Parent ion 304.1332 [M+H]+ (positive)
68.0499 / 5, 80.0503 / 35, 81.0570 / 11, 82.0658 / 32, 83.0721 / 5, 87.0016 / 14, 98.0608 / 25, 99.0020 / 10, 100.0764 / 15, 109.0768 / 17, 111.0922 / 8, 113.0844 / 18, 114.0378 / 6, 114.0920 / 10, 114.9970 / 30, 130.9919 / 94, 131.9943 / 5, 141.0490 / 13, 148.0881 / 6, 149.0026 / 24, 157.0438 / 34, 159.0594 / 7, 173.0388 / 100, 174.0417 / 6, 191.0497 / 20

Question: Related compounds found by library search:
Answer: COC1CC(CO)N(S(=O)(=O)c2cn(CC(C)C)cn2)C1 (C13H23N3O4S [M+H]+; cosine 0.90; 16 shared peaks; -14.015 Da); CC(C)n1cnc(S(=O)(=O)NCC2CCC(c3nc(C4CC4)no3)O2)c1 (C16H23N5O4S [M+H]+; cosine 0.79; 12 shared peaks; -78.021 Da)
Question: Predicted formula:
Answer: C12H21N3O4S
Question: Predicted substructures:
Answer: alcohol; methoxy; sulfonamide; pyrrolidine; imidazole
Question: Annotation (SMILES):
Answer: COC1CC(CO)N(S(=O)(=O)c2cn(C(C)C)cn2)C1
Question: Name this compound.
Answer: [(2S,4S)-4-methoxy-1-{[1-(propan-2-yl)-1H-imidazol-4-yl]sulfonyl}pyrrolidin-2-yl]methanol
Question: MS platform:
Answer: Bruker timsTOF Pro 2
Question: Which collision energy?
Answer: 40 eV
Question: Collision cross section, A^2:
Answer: 166.6
